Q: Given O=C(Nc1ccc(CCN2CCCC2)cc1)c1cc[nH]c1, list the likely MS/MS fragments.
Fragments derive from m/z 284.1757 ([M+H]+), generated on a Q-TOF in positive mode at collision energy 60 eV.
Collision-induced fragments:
+++ over 30%: 94.0289 [C5H4NO+],103.0544 [C8H7+],120.0809 [C8H10N+] | ++ 5 to 30%: 77.0388 [C6H5+],91.0542 [C7H7+],93.0575 [C6H7N+],93.0702 [C7H9+],94.0650 [C6H8N+],118.0652 [C8H8N+],119.0725 [C8H9N+] | + up to 5%: 66.0337 [C4H4N+],92.0519
CCS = 174.6
